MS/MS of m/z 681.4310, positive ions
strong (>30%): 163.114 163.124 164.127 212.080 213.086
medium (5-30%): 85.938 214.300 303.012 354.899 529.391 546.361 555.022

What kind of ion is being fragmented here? [2M+Na]+. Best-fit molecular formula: C18H27N5O. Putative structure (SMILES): CN1CCC2CCN(C(=O)NCCc3cnc(C4CC4)nc3)C2C1. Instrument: Bruker timsTOF Pro 2. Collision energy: 60 eV. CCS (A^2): 245.8.
